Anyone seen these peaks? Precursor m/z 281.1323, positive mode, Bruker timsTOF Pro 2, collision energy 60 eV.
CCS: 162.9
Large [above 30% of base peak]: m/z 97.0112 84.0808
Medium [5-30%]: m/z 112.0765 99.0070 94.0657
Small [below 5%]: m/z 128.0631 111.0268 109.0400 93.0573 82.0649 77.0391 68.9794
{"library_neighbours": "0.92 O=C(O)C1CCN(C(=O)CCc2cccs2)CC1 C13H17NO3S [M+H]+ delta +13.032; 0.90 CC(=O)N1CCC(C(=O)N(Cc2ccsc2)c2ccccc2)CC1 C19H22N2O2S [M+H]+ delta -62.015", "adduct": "[M+H]+", "candidate_formulas": "C14H20N2O2S (+1.7 ppm), C13H22ClFO3 (+3.1 ppm), C14H17FN2O3 (+9.6 ppm); 23 CHNOPSFCl formulas within 10 ppm", "formula": "C14H20N2O2S", "fragments": "112.0765 C6H10NO+; 111.0268 C6H7S+; 97.0112 C5H5S+; 94.0657 C6H8N+; 84.0808 C5H10N+; 82.0649 C5H8N+; 77.0391 C6H5+", "smiles": "CNC(=O)C1CCN(C(=O)CCc2cccs2)CC1"}
